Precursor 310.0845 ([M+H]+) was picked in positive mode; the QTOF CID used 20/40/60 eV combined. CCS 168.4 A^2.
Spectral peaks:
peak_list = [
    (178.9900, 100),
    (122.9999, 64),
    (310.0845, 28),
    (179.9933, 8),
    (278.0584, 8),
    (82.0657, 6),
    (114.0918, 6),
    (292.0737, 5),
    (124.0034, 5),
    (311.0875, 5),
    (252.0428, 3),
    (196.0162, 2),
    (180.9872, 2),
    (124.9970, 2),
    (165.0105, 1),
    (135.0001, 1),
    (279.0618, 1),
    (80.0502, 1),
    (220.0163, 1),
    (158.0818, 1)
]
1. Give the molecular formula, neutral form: C15H16ClNO4
2. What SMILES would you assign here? COC1CC(CO)N(C(=O)c2oc3ccccc3c2Cl)C1
